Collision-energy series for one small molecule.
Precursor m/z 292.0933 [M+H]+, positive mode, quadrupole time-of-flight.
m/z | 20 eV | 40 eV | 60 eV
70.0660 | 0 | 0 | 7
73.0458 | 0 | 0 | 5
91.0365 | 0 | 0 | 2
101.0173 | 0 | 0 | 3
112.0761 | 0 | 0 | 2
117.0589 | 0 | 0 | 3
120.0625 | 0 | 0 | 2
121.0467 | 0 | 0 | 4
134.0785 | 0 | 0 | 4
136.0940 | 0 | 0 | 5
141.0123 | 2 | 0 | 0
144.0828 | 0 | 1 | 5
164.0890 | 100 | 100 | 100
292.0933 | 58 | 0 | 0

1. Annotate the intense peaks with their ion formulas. 164.0890 C7H12F2NO+
2. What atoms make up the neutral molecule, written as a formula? C11H15F2N3O2S
3. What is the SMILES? CC1(C(F)F)CN(CC(=O)Nc2nccs2)CCO1
4. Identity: 2-[2-(difluoromethyl)-2-methylmorpholin-4-yl]-N-(1,3-thiazol-2-yl)acetamide
